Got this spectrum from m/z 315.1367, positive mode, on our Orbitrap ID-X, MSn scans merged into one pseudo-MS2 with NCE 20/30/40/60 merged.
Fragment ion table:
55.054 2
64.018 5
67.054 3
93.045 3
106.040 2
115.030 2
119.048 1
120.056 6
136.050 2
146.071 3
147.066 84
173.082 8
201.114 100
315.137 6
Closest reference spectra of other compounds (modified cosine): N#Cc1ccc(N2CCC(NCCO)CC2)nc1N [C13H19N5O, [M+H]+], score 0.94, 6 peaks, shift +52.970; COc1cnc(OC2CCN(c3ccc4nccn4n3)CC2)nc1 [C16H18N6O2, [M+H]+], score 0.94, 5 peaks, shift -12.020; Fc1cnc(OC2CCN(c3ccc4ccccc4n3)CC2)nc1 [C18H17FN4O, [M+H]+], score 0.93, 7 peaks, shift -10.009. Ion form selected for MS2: [M+H]+. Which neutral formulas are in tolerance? C7H17ClF2N10 (0.0 ppm), C17H18F4O (+0.1 ppm), C15H15FN6O (+0.9 ppm), C12H16F2N6O2 (-2.7 ppm), C14H19F5O2 (-3.5 ppm); 24 CHNOPSFCl formulas within 5 ppm. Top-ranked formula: C15H15FN6O. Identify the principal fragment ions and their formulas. 201.114 C11H13N4+, 173.082 C9H9N4+, 147.066 C7H7N4+, 120.056 C6H6N3+, 64.018 C4H2N+. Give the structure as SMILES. Fc1cnc(OC2CCN(c3nccn4nccc34)CC2)nc1.
